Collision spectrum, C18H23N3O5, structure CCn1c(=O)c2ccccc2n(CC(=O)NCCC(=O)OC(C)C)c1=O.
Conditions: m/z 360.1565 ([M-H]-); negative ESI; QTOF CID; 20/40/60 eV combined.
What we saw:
(246.0889,1000) (189.0673,421) (203.0825,361) (360.1566,129)
(161.0365,116) (175.0511,87) (132.0447,80) (247.0966,48)
(145.0386,42) (173.0713,26) (300.0993,22) (289.1191,21)
(318.1089,20)
CCS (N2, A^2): 186.2
